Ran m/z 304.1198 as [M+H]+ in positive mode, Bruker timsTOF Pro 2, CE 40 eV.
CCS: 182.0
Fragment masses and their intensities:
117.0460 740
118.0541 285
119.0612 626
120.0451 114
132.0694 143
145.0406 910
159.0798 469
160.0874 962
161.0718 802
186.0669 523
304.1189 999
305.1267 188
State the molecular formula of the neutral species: C17H13N5O
Can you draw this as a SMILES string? O=C(Nc1ccc(-c2ncc[nH]2)cc1)c1ccc2nccn2c1
Record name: N-[4-(1H-imidazol-2-yl)phenyl]imidazo[1,2-a]pyridine-6-carboxamide
